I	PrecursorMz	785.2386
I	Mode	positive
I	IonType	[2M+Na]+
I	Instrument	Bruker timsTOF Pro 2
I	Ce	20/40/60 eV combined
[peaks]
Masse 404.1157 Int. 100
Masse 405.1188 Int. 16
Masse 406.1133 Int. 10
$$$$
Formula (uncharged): C18H21ClFN3O3. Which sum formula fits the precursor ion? C36H42Cl2F2N6NaO6+.
